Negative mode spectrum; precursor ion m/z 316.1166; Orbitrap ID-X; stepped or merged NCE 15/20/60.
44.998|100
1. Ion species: [M+HCOO]-
2. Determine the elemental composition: C12H13N7O
3. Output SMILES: COc1ccccc1-c1cn(Cc2nnnn2C)nn1
